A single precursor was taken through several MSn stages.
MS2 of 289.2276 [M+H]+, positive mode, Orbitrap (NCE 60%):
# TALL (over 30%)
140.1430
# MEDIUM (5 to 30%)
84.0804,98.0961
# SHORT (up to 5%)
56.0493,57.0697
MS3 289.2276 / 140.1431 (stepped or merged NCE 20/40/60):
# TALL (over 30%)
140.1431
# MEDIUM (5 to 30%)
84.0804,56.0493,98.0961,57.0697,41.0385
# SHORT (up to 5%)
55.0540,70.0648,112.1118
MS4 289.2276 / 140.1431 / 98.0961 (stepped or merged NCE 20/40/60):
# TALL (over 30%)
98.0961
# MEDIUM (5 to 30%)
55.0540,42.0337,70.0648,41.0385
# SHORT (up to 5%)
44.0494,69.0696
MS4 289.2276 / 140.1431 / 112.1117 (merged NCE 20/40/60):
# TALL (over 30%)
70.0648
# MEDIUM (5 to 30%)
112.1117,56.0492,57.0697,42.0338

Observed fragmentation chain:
C18H29N2O+, minus C9H11NO gives C9H18N+, minus C3H6 gives C6H12N+
C18H29N2O+, minus C9H11NO gives C9H18N+, minus C2H4 gives C7H14N+
Q: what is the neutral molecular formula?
C18H28N2O
2D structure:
c1ccc(C)c(NC(=O)C2CCCCN2CCCC)c1C
Can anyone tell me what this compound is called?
Levobupivacaine
